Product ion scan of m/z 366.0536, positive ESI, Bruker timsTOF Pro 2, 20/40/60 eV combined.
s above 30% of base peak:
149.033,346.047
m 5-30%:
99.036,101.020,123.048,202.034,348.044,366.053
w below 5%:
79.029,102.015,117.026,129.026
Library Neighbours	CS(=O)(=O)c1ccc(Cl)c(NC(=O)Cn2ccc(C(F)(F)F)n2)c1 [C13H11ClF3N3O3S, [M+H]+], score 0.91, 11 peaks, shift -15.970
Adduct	[M+H]+
Formula	C13H11F4N3O3S
Fragments	348.044 C13H10F4N3O2S+, 346.047 C13H11F3N3O3S+, 129.026 C5H3F2N2+, 117.026 C4H3F2N2+, 99.036 C4H4FN2+
Name	N-(2-fluoro-5-methanesulfonylphenyl)-2-[3-(trifluoromethyl)-1H-pyrazol-1-yl]acetamide
Smiles	CS(=O)(=O)c1ccc(F)c(NC(=O)Cn2ccc(C(F)(F)F)n2)c1
